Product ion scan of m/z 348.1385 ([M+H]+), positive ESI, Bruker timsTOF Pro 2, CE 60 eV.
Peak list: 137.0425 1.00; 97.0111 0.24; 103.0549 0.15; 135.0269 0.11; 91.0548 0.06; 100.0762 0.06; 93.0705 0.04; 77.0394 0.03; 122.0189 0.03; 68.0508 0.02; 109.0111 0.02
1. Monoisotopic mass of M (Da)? 347.1304
2. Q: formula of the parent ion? C17H22N3O3S+
3. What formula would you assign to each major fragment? 137.0425 C8H9S+, 135.0269 C8H7S+, 100.0762 C5H10NO+, 97.0111 C5H5S+
4. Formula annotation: C17H21N3O3S
5. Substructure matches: amide, methoxy, pyrrolidine, thiophene
6. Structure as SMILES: COC1CC(c2nc(C)no2)N(C(=O)C2CCCc3sccc32)C1
